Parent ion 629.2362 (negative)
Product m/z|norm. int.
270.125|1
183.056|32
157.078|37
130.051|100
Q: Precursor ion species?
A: [2M-H]-
Q: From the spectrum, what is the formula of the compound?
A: C16H17N3O4
Q: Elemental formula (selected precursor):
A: C32H33N6O8-
Q: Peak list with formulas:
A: 183.056 C11H7N2O-; 157.078 C10H9N2-; 130.051 C5H8NO3-
Q: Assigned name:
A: 4-{2-[4-(1H-pyrazol-1-yl)phenyl]acetyl}morpholine-3-carboxylic acid
Q: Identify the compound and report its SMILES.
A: O=C(O)C1COCCN1C(=O)Cc1ccc(-n2cccn2)cc1
Q: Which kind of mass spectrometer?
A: Bruker timsTOF Pro 2
Q: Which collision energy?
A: 60 eV
Q: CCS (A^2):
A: 237.6
